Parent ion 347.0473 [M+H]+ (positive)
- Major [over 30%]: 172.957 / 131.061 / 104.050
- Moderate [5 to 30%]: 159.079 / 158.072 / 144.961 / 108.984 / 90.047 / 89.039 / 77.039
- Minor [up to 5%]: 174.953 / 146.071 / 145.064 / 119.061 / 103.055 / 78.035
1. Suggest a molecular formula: C16H12Cl2N4O
2. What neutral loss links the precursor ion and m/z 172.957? C9H10N4
3. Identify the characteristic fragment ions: 77.039 = phenyl
4. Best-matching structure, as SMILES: c1(CNC(=O)c2c(Cl)cccc2Cl)cccc(-n2cncn2)c1
5. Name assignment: 2,6-dichloro-N-{[3-(1H-1,2,4-triazol-1-yl)phenyl]methyl}benzamide
6. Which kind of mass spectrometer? Bruker timsTOF Pro 2
7. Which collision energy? 60 eV
8. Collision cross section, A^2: 180.1
